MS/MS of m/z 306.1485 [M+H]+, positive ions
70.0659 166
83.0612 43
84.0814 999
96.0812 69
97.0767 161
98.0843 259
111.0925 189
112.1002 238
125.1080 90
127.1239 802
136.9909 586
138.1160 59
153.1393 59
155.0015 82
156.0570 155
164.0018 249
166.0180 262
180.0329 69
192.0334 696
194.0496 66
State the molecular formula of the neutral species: C15H20ClN5
Double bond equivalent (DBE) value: 8
Substructure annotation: tertiary amine, nitrile, pyridine, piperazine, aryl chloride
Structural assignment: CCN1CCN(C2CN(c3ncc(C#N)cc3Cl)C2)CC1
Name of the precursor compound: 5-chloro-6-[3-(4-ethylpiperazin-1-yl)azetidin-1-yl]pyridine-3-carbonitrile
Which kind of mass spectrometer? Bruker timsTOF Pro 2
Energy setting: 40 eV
CCS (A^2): 182.3
